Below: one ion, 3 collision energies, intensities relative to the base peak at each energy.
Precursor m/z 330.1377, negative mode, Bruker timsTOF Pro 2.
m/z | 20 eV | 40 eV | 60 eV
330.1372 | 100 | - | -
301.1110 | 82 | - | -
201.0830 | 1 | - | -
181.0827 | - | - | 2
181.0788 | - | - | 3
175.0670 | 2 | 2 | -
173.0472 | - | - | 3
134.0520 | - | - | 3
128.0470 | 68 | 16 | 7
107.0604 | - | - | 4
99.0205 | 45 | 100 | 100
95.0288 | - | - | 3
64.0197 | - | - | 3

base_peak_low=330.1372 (C16H17FN5O2-); base_peak_high=99.0205 (C3H3N2O2-)
{"adduct": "[M-H]-", "fragments": "301.1110 C15H14FN4O2-, 128.0470 C4H6N3O2-, 99.0205 C3H3N2O2-", "formula": "C16H18FN5O2", "smiles": "Cc1c(C(C)NC(=O)C2CNC(=O)N2)cnn1-c1ccc(F)cc1"}
